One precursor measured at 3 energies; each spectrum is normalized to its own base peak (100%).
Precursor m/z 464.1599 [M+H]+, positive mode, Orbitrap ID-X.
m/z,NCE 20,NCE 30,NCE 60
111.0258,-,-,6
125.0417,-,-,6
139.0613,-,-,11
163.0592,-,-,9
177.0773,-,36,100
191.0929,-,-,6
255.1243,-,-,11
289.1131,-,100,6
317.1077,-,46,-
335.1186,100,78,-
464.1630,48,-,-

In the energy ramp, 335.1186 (C15H19N4O3S+) starts as the base peak and 177.0773 (C8H9N4O+) ends as it.
{"fragments": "335.1186 C15H19N4O3S+; 317.1077 C15H17N4O2S+; 177.0773 C8H9N4O+; 139.0613 C5H7N4O+", "formula": "C20H25N5O6S", "smiles": "Cc1cc(C(=O)NC(CCC(=O)O)C(=O)O)sc1CCC1CNc2[nH]c(N)nc(=O)c2C1", "name": "Pelitrexol"}
